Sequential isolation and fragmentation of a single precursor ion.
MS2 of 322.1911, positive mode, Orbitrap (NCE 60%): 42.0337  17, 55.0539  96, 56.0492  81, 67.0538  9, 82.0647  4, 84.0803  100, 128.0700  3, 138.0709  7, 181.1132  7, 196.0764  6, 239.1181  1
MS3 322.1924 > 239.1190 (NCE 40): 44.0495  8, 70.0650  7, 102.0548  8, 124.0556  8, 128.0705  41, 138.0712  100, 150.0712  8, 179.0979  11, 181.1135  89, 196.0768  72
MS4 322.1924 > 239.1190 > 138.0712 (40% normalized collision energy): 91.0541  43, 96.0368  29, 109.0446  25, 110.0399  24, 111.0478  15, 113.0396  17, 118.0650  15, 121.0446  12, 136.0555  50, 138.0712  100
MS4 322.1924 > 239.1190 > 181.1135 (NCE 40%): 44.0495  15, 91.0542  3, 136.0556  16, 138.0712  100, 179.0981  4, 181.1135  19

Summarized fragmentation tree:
C17H25FN3O2+ -(C5H9N)-> C12H16FN2O2+ -(C4H7NO2)-> C8H9FN+
C17H25FN3O2+ -(C5H9N)-> C12H16FN2O2+ -(C2H2O2)-> C10H14FN2+
{"adduct": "[M+H]+", "formula": "C17H24FN3O2", "smiles": "O=C(COC1CCNCC1)N1CCN(c2ccc(F)cc2)CC1"}
